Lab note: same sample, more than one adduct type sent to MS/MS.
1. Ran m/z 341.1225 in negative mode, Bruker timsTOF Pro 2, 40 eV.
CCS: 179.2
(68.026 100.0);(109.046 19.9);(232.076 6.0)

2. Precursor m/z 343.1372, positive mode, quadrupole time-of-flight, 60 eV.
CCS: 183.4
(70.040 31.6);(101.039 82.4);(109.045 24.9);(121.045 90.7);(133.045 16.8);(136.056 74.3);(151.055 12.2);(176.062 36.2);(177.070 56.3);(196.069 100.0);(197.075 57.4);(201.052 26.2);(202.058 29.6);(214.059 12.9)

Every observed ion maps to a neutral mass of 342.1298 from 341.1225 as [M-H]-; 342.1299 from 343.1372 as [M+H]+.
Question: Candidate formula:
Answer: C18H16F2N4O
Question: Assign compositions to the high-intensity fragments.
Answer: from the [M+H]+ precursor, 197.075 C14H10F+, 177.070 C14H9+, 136.056 C8H7FN+, 121.045 C8H6F+, 101.039 C8H5+
Question: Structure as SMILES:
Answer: c1(CC(NC(=O)Cn2cncn2)c2cccc(F)c2)cccc(F)c1
Question: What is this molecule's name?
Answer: N-[1,2-bis(3-fluorophenyl)ethyl]-2-(1H-1,2,4-triazol-1-yl)acetamide
